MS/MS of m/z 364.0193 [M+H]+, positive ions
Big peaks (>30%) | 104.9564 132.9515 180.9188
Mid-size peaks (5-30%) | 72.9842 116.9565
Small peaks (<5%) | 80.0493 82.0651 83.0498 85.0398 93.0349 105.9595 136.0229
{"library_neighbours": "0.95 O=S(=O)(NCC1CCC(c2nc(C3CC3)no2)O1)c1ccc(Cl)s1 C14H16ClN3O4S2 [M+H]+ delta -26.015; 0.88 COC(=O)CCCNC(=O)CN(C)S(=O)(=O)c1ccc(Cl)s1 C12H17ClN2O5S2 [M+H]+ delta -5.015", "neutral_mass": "363.0114", "formula": "C12H14ClN3O4S2", "fragments": "180.9188 C4H2ClO2S2+; 116.9565 C4H2ClS+; 83.0498 C5H7O+; 82.0651 C5H8N+; 80.0493 C5H6N+", "rdbe": "7", "smiles": "Cc1noc(C2CCC(CNS(=O)(=O)c3ccc(Cl)s3)O2)n1", "instrument": "Bruker timsTOF Pro 2", "collision_energy": "60 eV", "ccs": "173.2"}
